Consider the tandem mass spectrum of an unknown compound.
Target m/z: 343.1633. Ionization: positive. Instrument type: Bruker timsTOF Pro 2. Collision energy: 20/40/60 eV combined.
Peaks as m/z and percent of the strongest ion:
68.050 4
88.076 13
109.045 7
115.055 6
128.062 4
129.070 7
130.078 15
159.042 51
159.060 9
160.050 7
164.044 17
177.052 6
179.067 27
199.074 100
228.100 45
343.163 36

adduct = [M+H]+
formula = C17H21F3N2O2
smiles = O=C(CNC(c1cccc(C(F)(F)F)c1)C1CC1)N1CCOCC1
